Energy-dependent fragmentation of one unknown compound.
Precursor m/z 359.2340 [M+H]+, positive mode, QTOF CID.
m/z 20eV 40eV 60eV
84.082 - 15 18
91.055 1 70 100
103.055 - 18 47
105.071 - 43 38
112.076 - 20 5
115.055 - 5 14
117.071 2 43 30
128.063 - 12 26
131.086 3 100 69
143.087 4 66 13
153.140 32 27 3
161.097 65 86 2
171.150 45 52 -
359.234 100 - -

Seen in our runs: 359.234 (C21H31N2O3+) tops the low-energy scan, 91.055 (C7H7+) tops the high-energy scan.
Formula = C21H30N2O3
Smiles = CCCNC(=O)C1CCCN(C(=O)C2(c3ccccc3)CCOCC2)C1
